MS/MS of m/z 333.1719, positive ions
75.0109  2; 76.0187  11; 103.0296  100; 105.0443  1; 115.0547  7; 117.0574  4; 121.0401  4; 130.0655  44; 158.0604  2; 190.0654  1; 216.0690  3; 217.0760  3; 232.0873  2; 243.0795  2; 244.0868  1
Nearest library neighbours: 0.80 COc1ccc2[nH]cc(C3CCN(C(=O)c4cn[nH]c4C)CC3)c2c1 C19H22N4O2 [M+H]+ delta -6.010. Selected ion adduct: [M+H]+. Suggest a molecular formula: C20H20N4O. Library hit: 6-{4-[(pyrrolidin-1-yl)methyl]-2,3-dihydro-1H-indole-1-carbonyl}pyridine-3-carbonitrile. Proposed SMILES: N#Cc1ccc(C(=O)N2CCc3c(CN4CCCC4)cccc32)nc1. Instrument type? Bruker timsTOF Pro 2. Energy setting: 60 eV. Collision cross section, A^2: 191.3.
